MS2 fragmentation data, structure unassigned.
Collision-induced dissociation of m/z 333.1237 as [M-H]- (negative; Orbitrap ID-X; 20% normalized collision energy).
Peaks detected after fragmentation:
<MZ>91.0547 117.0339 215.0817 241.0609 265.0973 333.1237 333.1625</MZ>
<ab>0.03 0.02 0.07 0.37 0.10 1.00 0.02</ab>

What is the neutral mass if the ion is [M-H]-? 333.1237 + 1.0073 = 334.1310 Da.
Q: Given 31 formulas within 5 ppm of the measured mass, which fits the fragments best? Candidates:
C17H22ClF3O -0.5 ppm, 100%
C10H16F2N8O3 -1.1 ppm, 100%
C20H18N2O3 -2.3 ppm, 100%
C11H20FN6O3P -2.6 ppm, 100%
Candidate C20H18N2O3 preferred (-2.3 ppm, RDBE 13); candidates such as C17H22ClF3O achieve the same coverage only with more heteroatom kinds.
Given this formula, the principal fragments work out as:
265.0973 C16H13N2O2-, loss of C4H4O
241.0609 C13H9N2O3-, loss of toluene (C7H8)
215.0817 C12H11N2O2-, loss of C8H6O
91.0547 C7H7-, loss of C13H10N2O3
Substructures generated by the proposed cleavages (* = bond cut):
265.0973 *C(=O)Nc1ccc(C)c(NC(=O)Cc2ccccc2)c1
241.0609 *C(=O)Nc1cc(NC(=O)c2ccco2)ccc1C
215.0817 *Nc1cc(NC(=O)c2ccco2)ccc1C
91.0547 *Cc1ccccc1
Verdict: Cc1ccc(NC(=O)c2ccco2)cc1NC(=O)Cc1ccccc1 (formula C20H18N2O3).
Isomers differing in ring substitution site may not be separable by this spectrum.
